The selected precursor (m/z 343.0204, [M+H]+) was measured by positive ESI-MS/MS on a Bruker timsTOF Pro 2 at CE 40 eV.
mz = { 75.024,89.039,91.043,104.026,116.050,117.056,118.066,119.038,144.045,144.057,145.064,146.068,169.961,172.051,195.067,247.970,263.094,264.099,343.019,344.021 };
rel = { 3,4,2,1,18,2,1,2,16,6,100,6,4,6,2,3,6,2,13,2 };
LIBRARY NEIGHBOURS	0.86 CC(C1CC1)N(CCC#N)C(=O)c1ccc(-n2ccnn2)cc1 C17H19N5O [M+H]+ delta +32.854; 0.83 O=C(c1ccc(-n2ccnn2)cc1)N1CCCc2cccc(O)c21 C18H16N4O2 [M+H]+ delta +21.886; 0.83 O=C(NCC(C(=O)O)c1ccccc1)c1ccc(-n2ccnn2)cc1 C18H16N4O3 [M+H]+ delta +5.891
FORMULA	C15H11BrN4O
NEUTRAL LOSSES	BrH (hydrogen bromide) to 263.094
NAME	N-(2-bromophenyl)-3-(1H-1,2,3-triazol-1-yl)benzamide
SMILES	O=C(Nc1ccccc1Br)c1cccc(-n2ccnn2)c1
